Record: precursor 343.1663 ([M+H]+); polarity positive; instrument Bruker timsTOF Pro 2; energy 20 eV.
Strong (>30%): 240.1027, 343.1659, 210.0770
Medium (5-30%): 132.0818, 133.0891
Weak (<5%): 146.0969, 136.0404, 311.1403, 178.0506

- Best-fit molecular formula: C19H22N2O4
- Functional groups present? ester, amide, methoxy, aniline nitrogen, benzene ring, furan
- SMILES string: COC(=O)CCNC(=O)c1ccoc1CN1c2ccccc2CC1C
- Compound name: methyl 3-({2-[(2-methyl-2,3-dihydro-1H-indol-1-yl)methyl]furan-3-yl}formamido)propanoate
